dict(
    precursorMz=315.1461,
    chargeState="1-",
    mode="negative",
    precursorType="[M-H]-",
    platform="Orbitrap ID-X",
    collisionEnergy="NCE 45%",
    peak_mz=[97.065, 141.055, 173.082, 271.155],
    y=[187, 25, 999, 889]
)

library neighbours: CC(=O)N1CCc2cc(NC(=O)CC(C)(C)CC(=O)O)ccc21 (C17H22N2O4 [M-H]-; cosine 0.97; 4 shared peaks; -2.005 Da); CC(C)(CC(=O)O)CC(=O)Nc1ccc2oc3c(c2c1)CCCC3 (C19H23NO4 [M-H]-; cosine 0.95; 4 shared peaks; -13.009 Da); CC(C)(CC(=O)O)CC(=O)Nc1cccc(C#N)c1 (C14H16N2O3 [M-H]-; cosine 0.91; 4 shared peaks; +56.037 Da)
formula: C16H20N4O3
smiles: Cn1cnnc1-c1cccc(NC(=O)CC(C)(C)CC(=O)O)c1
name: 3,3-dimethyl-5-{[3-(4-methyl-4H-1,2,4-triazol-3-yl)phenyl]amino}-5-oxopentanoic acid
